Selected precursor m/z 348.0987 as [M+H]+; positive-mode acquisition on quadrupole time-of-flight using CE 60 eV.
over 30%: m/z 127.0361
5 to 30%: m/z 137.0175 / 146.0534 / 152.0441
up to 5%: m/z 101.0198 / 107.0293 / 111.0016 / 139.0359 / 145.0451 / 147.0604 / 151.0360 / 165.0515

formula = C17H15F2N3OS
smiles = Fc1ccc(F)cc1C(NC(=O)Cc1cn2ccsc2n1)C1CC1
